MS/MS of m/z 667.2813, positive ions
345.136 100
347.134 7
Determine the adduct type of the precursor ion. [2M+Na]+. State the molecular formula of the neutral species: C15H22N4O2S. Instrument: Bruker timsTOF Pro 2. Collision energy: 40 eV. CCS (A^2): 256.0.
